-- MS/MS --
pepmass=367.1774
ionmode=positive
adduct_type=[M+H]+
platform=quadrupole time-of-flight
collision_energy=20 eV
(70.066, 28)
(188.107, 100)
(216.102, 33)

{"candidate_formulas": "C14H27ClF4N2O2 (+1.1 ppm), C20H22N4O3 (+2.5 ppm), C14H23N8O2P (+5.4 ppm), C15H22F4N4O2 (+6.1 ppm); 64 CHNOPSFCl formulas within 10 ppm", "formula": "C20H22N4O3", "fragments": "216.102 C13H14NO2+, 188.107 C12H14NO+, 70.066 C4H8N+", "diagnostic_ions": "70.066 = pyrrolinium (proline/pyrrolidine immonium)", "rdbe": "12", "smiles": "NC(=O)Nc1cccc(NC(=O)C2CCCN2C(=O)Cc2ccccc2)c1", "name": "N-[3-(carbamoylamino)phenyl]-1-(2-phenylacetyl)pyrrolidine-2-carboxamide"}
